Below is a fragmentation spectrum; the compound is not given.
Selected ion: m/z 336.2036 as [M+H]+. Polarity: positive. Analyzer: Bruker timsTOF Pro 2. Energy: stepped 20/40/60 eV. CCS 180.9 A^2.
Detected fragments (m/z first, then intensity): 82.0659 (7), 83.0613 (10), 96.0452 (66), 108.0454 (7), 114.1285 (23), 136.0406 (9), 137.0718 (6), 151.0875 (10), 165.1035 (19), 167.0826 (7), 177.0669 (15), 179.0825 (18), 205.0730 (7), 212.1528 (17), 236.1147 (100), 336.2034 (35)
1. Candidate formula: C16H25N5O3
2. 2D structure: Cc1cc(Cn2nnc(C(=O)N(C)C(CO)CC(C)C)c2C)on1
